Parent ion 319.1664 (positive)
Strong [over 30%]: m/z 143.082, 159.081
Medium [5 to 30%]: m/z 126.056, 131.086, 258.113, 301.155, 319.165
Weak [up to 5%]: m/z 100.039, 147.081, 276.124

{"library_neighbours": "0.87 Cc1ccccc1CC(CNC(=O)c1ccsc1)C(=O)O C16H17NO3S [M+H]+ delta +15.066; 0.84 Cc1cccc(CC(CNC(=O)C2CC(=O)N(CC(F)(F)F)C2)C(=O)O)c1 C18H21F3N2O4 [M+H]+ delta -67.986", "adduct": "[M+H]+", "formula": "C17H22N2O4", "precursor_ion": "C17H23N2O4+", "neutral_losses": "H2O (water) to 301.155", "groups": "carboxylic acid, amide, lactam, benzene ring", "smiles": "Cc1cccc(CC(CNC(=O)C2CC(=O)N(C)C2)C(=O)O)c1", "instrument": "Bruker timsTOF Pro 2", "collision_energy": "20 eV", "ccs": "172.4"}
